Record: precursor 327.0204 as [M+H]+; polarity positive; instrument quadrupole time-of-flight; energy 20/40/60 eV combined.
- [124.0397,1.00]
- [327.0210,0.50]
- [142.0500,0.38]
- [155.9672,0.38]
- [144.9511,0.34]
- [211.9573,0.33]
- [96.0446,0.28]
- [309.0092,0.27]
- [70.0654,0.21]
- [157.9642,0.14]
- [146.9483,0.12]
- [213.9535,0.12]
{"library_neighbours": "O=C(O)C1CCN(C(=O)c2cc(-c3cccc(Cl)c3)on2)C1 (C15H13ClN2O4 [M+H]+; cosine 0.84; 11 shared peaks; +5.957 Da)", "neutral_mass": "326.0128", "formula": "C13H11ClN2O4S", "smiles": "O=C(O)C1CCN(C(=O)c2cc(-c3ccc(Cl)s3)on2)C1"}
